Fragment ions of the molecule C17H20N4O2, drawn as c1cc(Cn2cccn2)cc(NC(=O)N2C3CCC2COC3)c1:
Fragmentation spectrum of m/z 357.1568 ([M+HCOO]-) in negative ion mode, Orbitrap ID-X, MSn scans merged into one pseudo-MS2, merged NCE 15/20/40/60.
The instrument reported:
No.  m/z  Height  ion
1  311.1514  100  C17H19N4O2-
2  110.0610  45  C6H8NO-
3  112.0768  27  C6H10NO-
4  198.0672  27  C11H8N3O-
5  80.0505  17  C5H6N-
6  44.9977  11
7  41.9983  9  CNO-
8  172.0879  6  C10H10N3-
